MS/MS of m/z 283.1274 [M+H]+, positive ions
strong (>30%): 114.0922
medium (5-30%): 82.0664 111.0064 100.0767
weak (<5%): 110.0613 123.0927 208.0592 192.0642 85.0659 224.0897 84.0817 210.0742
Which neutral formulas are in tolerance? C16H23ClS (-2.8 ppm), C11H17F3N2O3 (+3.5 ppm), C14H22N2S2 (-8.2 ppm), C10H19FN2O6 (-9.2 ppm), C19H19Cl (+9.2 ppm); 24 CHNOPSFCl formulas within 10 ppm
Molecular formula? C11H17F3N2O3
Q: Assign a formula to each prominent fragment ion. 208.0592 C8H9F3NO2+, 114.0922 C6H12NO+, 111.0064 C3H2F3O+, 100.0767 C5H10NO+, 82.0664 C5H8N+
Identity: 2-(methoxymethyl)-N-methyl-1-(3,3,3-trifluoropropanoyl)pyrrolidine-2-carboxamide
Candidate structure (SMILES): O=C(NC)C1(COC)CCCN1C(=O)CC(F)(F)F
Which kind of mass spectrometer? Bruker timsTOF Pro 2
Energy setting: 40 eV
Collision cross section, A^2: 153.0
